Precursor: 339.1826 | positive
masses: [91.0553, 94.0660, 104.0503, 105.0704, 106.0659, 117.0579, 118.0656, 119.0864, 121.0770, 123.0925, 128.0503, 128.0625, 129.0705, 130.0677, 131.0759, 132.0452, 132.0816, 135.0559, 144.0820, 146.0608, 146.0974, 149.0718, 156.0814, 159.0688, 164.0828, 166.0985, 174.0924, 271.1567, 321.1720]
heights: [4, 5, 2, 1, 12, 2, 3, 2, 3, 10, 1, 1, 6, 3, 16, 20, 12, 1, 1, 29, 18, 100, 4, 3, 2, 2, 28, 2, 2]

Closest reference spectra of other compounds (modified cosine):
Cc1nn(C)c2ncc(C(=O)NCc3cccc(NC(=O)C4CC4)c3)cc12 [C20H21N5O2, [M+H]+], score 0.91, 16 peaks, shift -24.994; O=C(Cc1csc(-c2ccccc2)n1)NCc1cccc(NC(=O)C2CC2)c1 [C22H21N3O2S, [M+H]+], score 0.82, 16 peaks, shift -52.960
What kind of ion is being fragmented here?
[M+H]+
Formula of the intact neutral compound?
C19H22N4O2
Elemental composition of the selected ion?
C19H23N4O2+
Connectivity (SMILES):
CN(C)c1ccc(C(=O)NCc2cccc(NC(=O)C3CC3)c2)cn1
Structure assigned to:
N-[(3-cyclopropaneamidophenyl)methyl]-6-(dimethylamino)pyridine-3-carboxamide
Instrument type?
Bruker timsTOF Pro 2
Energy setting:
40 eV
